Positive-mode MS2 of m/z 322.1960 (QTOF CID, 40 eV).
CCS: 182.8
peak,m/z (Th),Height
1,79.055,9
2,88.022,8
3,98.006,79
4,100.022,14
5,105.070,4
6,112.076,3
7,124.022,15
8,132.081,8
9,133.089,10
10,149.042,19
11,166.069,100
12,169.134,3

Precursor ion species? [M+H]+. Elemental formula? C17H27N3OS. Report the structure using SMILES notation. CN(C)C(=O)C1CCN(Cc2cnc(C3CCCC3)s2)CC1. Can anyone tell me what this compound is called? 1-[(2-cyclopentyl-1,3-thiazol-5-yl)methyl]-N,N-dimethylpiperidine-4-carboxamide.
